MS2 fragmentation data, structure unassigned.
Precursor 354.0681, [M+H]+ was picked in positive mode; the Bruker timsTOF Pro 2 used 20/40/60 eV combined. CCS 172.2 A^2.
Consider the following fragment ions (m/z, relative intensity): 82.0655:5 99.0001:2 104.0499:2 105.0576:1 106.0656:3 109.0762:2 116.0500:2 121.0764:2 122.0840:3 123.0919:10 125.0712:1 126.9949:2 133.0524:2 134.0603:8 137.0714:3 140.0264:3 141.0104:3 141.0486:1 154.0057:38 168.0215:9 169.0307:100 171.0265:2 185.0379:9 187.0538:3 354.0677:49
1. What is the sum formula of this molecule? C15H16ClN3O3S
2. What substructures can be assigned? aniline nitrogen, sulfonamide, benzene ring, imidazole, aryl chloride
3. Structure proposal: c12cccc(Cl)c1OCCN2S(=O)(=O)c1cn2c(n1)CCCC2
